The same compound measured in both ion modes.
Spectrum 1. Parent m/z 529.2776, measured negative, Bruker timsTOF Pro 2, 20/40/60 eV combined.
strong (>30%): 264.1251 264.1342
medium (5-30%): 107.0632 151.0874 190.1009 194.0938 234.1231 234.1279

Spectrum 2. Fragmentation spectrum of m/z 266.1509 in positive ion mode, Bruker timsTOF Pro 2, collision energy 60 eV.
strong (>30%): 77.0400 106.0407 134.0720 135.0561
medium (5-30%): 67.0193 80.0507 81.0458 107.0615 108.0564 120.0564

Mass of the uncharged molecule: 265.1424 from 529.2776 as [2M-H]-, 265.1436 from 266.1509 as [M+H]+.
1. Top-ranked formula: C13H19N3O3
2. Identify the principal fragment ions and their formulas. from the [2M-H]- precursor, 264.1342 C13H18N3O3-; 234.1231 C12H16N3O2-; 194.0938 C9H12N3O2-; 151.0874 C8H11N2O-; 107.0632 C6H7N2-
3. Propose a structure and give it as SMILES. O1CC(C)(NC(=O)c2n[nH]c3c2CC(C)OC3C)C1
